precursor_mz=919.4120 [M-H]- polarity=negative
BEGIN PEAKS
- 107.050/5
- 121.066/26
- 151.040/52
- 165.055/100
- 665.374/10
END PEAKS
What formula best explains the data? C50H64O16. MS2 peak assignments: 165.055 C9H9O3-; 121.066 C8H9O-. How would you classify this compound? Phenylpropanoids and polyketides / Macrolides and analogues. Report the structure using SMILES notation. C1=CC2C(OC3CC(O)C(OC4CC(OC(=O)c5c(C)cccc5OC)C(O)C(C)O4)C(C)O3)CCCC2C2(C)C(=O)OC3=C(O)C4(CC(C)C(C(=O)O)=CC4C=CCCCCC12)OC3=O. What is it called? Deschlorothricin. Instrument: Orbitrap ID-X. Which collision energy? NCE 30%.
